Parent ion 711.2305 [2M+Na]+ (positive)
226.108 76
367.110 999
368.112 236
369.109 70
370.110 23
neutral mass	344.1195
formula	C18H20N2O3S
instrument	Bruker timsTOF Pro 2
collision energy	60 eV
ccs	251.8
